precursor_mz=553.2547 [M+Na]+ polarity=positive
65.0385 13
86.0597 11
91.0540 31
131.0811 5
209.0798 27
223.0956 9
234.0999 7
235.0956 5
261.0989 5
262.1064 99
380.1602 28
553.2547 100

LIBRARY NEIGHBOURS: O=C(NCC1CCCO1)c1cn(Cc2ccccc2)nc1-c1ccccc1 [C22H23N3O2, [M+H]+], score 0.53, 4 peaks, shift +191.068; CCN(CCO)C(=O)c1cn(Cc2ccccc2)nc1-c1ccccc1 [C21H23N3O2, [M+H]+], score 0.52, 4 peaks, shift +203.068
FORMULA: C30H30N10
FRAGMENTS: 380.1602 C20H19N7Na+, 235.0956 C12H12N4Na+, 223.0956 C11H12N4Na+, 209.0798 C10H10N4Na+, 91.0540 C7H7+
DIAGNOSTIC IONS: 91.0540 = benzyl/tropylium
SMILES: c1ccc(Cn2cc(CN(Cc3cn(Cc4ccccc4)nn3)Cc3cn(Cc4ccccc4)nn3)nn2)cc1
INSTRUMENT: Orbitrap ID-X, MSn scans merged into one pseudo-MS2
COLLISION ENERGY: stepped or merged NCE 20/40/60
